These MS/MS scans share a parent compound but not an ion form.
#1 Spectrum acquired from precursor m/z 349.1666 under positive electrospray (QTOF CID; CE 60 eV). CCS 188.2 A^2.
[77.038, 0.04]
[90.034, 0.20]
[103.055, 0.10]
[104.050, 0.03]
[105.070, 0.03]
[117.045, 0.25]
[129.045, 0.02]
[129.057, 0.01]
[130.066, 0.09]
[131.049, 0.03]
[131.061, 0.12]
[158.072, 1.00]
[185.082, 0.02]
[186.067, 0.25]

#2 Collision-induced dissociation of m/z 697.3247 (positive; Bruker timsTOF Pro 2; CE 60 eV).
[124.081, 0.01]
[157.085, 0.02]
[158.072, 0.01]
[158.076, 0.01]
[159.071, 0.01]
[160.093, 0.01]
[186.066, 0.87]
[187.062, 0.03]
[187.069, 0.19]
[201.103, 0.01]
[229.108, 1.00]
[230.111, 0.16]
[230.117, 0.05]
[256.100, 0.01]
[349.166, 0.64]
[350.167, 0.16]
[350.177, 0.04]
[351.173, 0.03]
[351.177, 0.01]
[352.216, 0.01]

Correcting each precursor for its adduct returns 348.1593 from 349.1666 as [M+H]+; 348.1587 from 697.3247 as [2M+H]+.
formula	C20H20N4O2
fragments	from the [M+H]+ precursor, 186.067 C10H8N3O+, 158.072 C9H8N3+, 130.066 C9H8N+, 103.055 C8H7+, 90.034 C6H4N+
smiles	Cc1nnc(-c2ccc(C(=O)N3CCOCC3c3ccccc3)cc2)[nH]1
